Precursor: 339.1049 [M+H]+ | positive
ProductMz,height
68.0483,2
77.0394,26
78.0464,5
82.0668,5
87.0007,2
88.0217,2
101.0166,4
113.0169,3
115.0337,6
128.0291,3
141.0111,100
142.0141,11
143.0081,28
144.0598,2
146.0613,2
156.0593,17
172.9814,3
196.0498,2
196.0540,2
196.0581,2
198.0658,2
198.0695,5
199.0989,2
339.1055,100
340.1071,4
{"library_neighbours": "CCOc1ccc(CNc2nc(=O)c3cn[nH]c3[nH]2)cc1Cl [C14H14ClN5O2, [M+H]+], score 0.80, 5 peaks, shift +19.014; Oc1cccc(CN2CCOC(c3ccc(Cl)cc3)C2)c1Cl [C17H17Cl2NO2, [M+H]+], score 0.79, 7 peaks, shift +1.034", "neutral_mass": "338.0968", "candidate_formulas": "C15H19ClN4OS (+2.4 ppm), C9H20F2N2O7S (+5.0 ppm), C17H20Cl2N2O (+7.0 ppm); 87 CHNOPSFCl formulas within 10 ppm", "formula": "C15H19ClN4OS", "smiles": "C1CN(Cc2cc(O)cc(Cl)c2)CCCN1c1nc(C)ns1", "name": "3-chloro-5-{[4-(3-methyl-1,2,4-thiadiazol-5-yl)-1,4-diazepan-1-yl]methyl}phenol", "instrument": "Bruker timsTOF Pro 2", "collision_energy": "stepped 20/40/60 eV", "ccs": "173.9"}
